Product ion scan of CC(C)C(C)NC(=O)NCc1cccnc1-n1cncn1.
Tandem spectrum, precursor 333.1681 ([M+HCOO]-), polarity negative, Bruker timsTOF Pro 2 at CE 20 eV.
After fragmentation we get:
68.0257 : 34 [C2H2N3-]; 147.0660 : 16 [C7H7N4-]; 174.0782 : 12 [C8H8N5-]; 260.1503 : 5; 272.1158 : 7; 287.1645 : 100 [C14H19N6O-]
Ion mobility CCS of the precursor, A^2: 180.2
